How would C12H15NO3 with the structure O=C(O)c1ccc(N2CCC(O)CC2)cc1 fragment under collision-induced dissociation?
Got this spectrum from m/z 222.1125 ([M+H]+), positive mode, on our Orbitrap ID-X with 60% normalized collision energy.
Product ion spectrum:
55.054 <17> | 65.038 <8> | 79.054 <14> | 95.049 <8> | 106.065 <7> | 118.065 <6> | 148.039 <15> | 150.055 <100>
